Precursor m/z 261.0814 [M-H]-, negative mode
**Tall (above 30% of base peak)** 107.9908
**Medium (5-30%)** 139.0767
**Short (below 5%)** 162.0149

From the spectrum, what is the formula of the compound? C12H14N4OS. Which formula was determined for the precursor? C12H13N4OS-. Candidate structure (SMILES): CC(C)(C)c1nnc(NCc2cc(C#N)cs2)o1. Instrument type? Bruker timsTOF Pro 2. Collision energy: 40 eV. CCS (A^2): 178.8.
